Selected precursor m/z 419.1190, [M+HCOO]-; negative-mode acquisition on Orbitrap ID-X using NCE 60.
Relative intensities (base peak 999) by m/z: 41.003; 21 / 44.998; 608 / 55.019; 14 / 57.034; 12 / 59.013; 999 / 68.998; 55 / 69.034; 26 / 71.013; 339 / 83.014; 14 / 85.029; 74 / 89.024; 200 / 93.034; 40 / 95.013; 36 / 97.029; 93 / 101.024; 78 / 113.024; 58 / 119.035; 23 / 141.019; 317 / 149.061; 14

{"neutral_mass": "374.1213", "precursor_ion": "C17H23O12-", "fragments": "141.019 C6H5O4-, 89.024 C3H5O3-, 71.013 C3H3O2-, 59.013 C2H3O2-, 44.998 CHO2-", "formula": "C16H22O10", "np_class": "Terpenoids / Monoterpenoids / Secoiridoid monoterpenoids", "groups": "lactone, alcohol, glycoside", "name": "Swertiamarin", "smiles": "C=CC1C(OC2OC(CO)C(O)C(O)C2O)OC=C2C(=O)OCCC21O", "main_family": "Gentianaceae"}
